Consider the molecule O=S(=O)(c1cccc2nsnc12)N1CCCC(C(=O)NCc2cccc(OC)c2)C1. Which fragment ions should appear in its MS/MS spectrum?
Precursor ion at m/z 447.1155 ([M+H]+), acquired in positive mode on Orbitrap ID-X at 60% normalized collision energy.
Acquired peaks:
65.038	2	C5H5+
67.054	4	C5H7+
82.065	3	C5H8N+
83.073	4	C5H9N+
91.054	21	C7H7+
94.065	3	C6H8N+
95.049	4	C6H7O+
110.060	6	C6H8NO+
121.065	100	C8H9O+
135.001	24	C6H3N2S+
153.012	10	C6H5N2OS+
182.968	5	C6H3N2OS2+
216.974	11
